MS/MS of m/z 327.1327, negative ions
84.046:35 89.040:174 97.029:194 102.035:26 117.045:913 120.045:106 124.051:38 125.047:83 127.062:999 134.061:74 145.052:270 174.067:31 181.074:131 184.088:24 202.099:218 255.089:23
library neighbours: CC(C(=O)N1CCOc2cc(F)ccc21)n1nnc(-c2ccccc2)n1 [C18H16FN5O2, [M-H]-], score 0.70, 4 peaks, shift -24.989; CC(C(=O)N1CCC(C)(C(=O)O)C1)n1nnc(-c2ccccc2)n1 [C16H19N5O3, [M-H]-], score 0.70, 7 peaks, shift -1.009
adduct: [M-H]-
neutral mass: 328.1396
candidate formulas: C12H25ClN2O6 (-0.4 ppm), C14H16N8O2 (+1.1 ppm), C13H20F4N2O3 (-3.1 ppm), C13H26ClFN2O2S (+3.7 ppm); 49 CHNOPSFCl formulas within 10 ppm
formula: C14H16N8O2
fragments: 181.074 C7H9N4O2-; 145.052 C7H5N4-; 127.062 C4H7N4O-
smiles: CC(C(=O)N(C)Cc1n[nH]c(=O)[nH]1)n1nnc(-c2ccccc2)n1
instrument: Bruker timsTOF Pro 2
collision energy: 40 eV
ccs: 185.3
